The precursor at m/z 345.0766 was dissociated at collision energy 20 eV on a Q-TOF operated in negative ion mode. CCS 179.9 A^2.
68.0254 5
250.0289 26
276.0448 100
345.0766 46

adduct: [M-H]-
candidate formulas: C14H14N6O3S (-2.7 ppm), C14H19F5S2 (-2.8 ppm), C11H15FN6O4S (-6.0 ppm), C17H18N2O2S2 (+8.4 ppm), C11H13ClF2N8O (-8.7 ppm); 109 CHNOPSFCl formulas within 10 ppm
formula: C14H14N6O3S
precursor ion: C14H13N6O3S-
fragments: 276.0448 C12H10N3O3S-, 250.0289 C10H8N3O3S-, 68.0254 C2H2N3-
groups: ester; methoxy; thioether; pyridine; pyrimidine
name: methyl 7-methyl-4-oxo-2-{[2-(1H-1,2,4-triazol-1-yl)ethyl]sulfanyl}-3H,4H-pyrido[2,3-d]pyrimidine-5-carboxylate
smiles: COC(=O)c1cc(C)nc2nc(SCCn3cncn3)[nH]c(=O)c12
